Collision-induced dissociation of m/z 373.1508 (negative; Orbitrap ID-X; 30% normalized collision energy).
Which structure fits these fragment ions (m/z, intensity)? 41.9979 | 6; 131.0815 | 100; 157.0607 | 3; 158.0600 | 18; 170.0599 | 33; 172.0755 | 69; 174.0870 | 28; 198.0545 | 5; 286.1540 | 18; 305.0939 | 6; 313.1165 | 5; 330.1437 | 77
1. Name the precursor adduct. [M-H]-
2. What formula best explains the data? C18H22N4O5
3. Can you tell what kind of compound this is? Organic acids and derivatives > Carboxylic acids and derivatives > Amino acids, peptides, and analogues
4. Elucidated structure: CC(=O)c1cn(CC(=O)NC(CCCNC(N)=O)C(=O)O)c2ccccc12
